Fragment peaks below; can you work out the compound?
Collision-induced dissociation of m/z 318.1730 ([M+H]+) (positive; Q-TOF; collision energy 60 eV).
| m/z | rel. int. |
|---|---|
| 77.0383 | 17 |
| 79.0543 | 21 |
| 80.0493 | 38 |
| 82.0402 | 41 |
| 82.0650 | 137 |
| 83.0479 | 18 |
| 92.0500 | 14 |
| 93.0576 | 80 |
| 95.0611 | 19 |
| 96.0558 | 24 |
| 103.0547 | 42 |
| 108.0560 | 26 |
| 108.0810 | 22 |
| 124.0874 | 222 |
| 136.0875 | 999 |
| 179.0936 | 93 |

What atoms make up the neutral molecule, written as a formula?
C16H20FN5O
Write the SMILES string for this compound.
n12c(nnc1CNC(=O)NCCc1cccc(F)c1)CCCC2
